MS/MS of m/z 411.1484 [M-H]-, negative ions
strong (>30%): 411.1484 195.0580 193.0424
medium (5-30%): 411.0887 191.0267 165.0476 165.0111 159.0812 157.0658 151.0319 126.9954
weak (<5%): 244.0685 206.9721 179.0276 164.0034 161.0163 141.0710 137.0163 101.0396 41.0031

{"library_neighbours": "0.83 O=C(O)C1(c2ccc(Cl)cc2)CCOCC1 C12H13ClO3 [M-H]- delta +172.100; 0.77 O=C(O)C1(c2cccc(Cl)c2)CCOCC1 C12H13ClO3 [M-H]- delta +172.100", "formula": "C23H25ClN2O3", "smiles": "N1(C)C(=O)CCc2cc(C(=O)NCC3(c4ccc(Cl)cc4)CCOCC3)ccc21", "instrument": "Orbitrap ID-X, MSn scans merged into one pseudo-MS2", "collision_energy": "NCE 20/30/40/60 merged"}
